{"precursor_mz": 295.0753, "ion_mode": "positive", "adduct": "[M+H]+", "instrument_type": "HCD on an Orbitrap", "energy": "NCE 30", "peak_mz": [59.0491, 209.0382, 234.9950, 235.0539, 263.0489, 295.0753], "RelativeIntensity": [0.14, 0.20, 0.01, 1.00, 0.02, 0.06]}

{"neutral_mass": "294.0674", "fragments": "235.0539 C11H11N2O2S+; 209.0382 C9H9N2O2S+; 59.0491 C3H7O+", "formula": "C13H14N2O4S", "groups": "amide, methoxy, benzene ring, thiazole", "smiles": "COC(C)C(=O)Nc1nc2cc3c(cc2s1)OCCO3"}
